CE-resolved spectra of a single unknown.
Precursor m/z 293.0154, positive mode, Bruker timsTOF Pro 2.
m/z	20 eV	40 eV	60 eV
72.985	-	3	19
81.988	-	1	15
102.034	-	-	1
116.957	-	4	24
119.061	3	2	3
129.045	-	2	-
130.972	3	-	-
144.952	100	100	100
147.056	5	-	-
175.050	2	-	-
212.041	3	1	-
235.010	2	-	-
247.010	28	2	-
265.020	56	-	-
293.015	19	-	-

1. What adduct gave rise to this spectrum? [M+H]+
2. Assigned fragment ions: 265.020 C12H10ClN2OS+, 247.010 C12H8ClN2S+, 144.952 C5H2ClOS+, 116.957 C4H2ClS+, 81.988 C4H2S+
3. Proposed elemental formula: C13H9ClN2O2S
4. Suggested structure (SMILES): O=C1CN(C(=O)c2sccc2Cl)c2ccccc2N1
5. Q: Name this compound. 4-(3-chlorothiophene-2-carbonyl)-1,2,3,4-tetrahydroquinoxalin-2-one
